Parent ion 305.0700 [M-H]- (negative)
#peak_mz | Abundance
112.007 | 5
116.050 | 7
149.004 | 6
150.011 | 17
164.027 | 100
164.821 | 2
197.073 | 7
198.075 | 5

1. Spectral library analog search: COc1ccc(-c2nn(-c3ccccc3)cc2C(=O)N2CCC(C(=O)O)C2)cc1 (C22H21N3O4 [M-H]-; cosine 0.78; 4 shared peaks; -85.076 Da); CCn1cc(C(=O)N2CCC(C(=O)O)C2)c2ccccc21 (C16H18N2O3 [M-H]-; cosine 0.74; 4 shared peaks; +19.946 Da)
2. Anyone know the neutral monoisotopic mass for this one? 306.0771
3. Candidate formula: C15H15ClN2O3
4. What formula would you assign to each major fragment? 197.073 C12H9N2O-; 164.027 C9H7ClN-; 150.011 C8H5ClN-; 149.004 C8H4ClN-; 116.050 C8H6N-
5. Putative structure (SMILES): Cn1c(C(=O)NC2(C(=O)O)CCC2)c(Cl)c2ccccc21
6. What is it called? 1-(3-chloro-1-methyl-1H-indole-2-amido)cyclobutane-1-carboxylic acid
7. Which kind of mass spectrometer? Bruker timsTOF Pro 2
8. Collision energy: 60 eV
9. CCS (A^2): 173.4
